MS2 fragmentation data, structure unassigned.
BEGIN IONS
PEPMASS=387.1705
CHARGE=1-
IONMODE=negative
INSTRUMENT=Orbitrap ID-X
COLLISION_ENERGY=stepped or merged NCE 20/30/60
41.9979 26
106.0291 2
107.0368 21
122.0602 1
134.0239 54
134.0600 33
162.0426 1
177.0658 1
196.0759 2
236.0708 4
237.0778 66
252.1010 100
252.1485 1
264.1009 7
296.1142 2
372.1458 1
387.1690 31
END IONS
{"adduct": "[M-H]-", "formula": "C24H24N2O3", "smiles": "COc1ccc(NC(=O)C(Cc2ccccc2)NC(=O)c2ccc(C)cc2)cc1"}
